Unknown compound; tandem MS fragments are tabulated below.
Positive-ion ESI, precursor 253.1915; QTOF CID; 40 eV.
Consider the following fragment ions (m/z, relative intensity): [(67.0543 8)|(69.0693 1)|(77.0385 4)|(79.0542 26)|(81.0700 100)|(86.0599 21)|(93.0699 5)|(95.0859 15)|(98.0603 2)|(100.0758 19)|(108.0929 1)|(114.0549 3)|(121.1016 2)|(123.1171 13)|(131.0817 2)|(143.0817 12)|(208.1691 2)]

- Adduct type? [M+H]+
- What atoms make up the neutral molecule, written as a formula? C14H24N2O2
- Annotated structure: CC1=CCCC(C)C1CN1CCOC(C(N)=O)C1
